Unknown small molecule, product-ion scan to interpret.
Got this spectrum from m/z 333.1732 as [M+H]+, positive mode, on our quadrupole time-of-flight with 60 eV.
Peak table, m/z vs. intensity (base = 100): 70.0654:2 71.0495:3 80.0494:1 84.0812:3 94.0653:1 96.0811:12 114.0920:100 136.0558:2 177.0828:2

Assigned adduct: [M+H]+. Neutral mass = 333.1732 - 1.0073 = 332.1659 Da.
Accurate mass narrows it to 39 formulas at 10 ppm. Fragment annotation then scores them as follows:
C15H26FN2O3P -1.8 ppm, 100%
C17H21FN4O2 +3.2 ppm, 100%
C10H18F2N10O +7.9 ppm, 100%
C15H29N2O2PS -8.5 ppm, 100%
C12H24N6O3S +8.6 ppm, 100%
Although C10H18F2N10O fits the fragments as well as C17H21FN4O2 does, the formula is C17H21FN4O2 (+3.2 ppm, RDBE 9).
Can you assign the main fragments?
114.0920 C6H12NO+, loss of C11H10FN3O
96.0811 C6H10N+, loss of C11H12FN3O2
71.0495 C4H7O+, loss of C13H15FN4O
The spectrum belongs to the C17H21FN4O2 compound Cc1cc(NC(=O)CN2CCC(O)CC2)n(-c2ccc(F)cc2)n1.
